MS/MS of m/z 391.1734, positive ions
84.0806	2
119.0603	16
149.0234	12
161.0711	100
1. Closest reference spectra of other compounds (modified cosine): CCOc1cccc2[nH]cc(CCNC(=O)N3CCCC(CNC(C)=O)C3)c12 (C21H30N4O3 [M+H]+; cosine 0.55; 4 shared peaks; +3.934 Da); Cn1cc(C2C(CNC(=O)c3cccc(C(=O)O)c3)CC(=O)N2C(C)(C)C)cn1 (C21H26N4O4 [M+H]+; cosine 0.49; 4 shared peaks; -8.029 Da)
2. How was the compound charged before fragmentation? [M+H]+
3. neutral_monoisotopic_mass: 390.1667
4. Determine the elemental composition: C20H21F3N4O
5. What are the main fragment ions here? 161.0711 C9H9N2O+; 119.0603 C7H7N2+
6. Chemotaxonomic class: Organoheterocyclic compounds > Diazinanes > Piperazines
7. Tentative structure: O=c1[nH]c2ccccc2n1CCN1CCN(c2cccc(C(F)(F)F)c2)CC1
8. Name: Flibanserin
9. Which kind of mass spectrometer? Orbitrap ID-X
10. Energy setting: 45% (normalized)
